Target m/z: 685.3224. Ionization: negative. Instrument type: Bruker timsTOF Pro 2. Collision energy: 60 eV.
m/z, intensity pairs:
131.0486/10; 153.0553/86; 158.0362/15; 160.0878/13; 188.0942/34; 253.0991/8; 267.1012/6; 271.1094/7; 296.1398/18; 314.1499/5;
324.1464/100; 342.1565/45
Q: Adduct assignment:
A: [2M-H]-
Q: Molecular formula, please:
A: C17H21N5O3
Q: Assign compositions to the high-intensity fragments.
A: 342.1565 C17H20N5O3-; 324.1464 C17H18N5O2-; 188.0942 C9H10N5-; 153.0553 C8H9O3-; 131.0486 C9H7O-
Q: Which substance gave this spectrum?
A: (1r,4r)-4-{[3-(1-ethyl-1H-1,2,3,4-tetrazol-5-yl)phenyl]carbamoyl}cyclohexane-1-carboxylic acid
Q: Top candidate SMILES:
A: CCn1nnnc1-c1cccc(NC(=O)C2CCC(C(=O)O)CC2)c1
